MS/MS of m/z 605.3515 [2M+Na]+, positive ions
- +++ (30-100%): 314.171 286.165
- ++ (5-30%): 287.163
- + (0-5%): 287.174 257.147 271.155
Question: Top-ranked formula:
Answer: C13H21N7O
Question: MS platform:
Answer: Bruker timsTOF Pro 2
Question: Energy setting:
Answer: 20/40/60 eV combined
Question: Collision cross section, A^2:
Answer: 254.3
